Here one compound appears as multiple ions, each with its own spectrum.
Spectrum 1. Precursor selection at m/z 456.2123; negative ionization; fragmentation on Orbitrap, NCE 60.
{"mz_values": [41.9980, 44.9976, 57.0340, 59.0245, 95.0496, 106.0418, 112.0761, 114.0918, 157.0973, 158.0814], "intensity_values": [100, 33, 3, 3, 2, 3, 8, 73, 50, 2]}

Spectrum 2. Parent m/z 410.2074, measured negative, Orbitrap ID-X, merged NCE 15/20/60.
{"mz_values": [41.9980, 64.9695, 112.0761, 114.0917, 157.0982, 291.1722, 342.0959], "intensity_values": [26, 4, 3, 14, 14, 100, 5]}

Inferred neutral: 411.2141 from 456.2123 as [M+HCOO]-, 411.2147 from 410.2074 as [M-H]-
Q: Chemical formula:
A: C23H29N3O4
Q: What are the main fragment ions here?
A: from the [M-H]- precursor, 114.0917 C6H12NO-; 41.9980 CNO-
Q: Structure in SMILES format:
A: COc1ccc(CCNC(=O)NC2CCCC(OC(=O)Nc3ccccc3)C2)cc1
